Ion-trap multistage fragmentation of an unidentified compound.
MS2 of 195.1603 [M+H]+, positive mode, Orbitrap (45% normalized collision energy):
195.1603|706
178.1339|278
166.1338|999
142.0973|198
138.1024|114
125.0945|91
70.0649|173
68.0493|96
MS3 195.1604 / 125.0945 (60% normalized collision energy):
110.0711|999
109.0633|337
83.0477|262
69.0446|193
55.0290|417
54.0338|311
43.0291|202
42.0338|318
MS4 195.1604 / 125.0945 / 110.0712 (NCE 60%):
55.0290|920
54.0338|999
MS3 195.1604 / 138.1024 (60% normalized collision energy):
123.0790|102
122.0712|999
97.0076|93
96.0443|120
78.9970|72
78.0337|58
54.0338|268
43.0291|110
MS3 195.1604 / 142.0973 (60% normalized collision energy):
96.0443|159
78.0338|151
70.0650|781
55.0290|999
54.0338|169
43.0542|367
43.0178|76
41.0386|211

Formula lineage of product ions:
C10H19N4+, minus C4H8N gives C6H11N3+, minus CH3 gives C5H8N3+
C10H19N4+, minus C3H7N gives C7H12N3+
Q: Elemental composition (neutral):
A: C10H18N4
Q: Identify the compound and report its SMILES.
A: CC(C)c1nnc2n1CC(CN)CC2
